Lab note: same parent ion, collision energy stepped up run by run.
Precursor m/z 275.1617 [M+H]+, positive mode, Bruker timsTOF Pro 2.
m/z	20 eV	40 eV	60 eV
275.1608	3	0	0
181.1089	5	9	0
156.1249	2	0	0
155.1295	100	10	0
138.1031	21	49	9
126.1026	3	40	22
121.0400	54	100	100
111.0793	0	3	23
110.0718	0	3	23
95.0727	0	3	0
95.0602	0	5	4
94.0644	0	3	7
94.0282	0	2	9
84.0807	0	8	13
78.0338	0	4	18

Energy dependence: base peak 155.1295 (C7H15N4+) at low CE -> 121.0400 (C6H5N2O+) at high CE.
Which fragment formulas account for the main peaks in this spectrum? 155.1295 C7H15N4+, 138.1031 C7H12N3+, 126.1026 C6H12N3+, 121.0400 C6H5N2O+, 110.0718 C5H8N3+, 78.0338 C5H4N+
Which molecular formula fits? C13H18N6O
Putative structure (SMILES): CC(C)c1nnc(CNC(=O)Nc2cccnc2)n1C
Molecule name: 3-{[4-methyl-5-(propan-2-yl)-4H-1,2,4-triazol-3-yl]methyl}-1-(pyridin-3-yl)urea
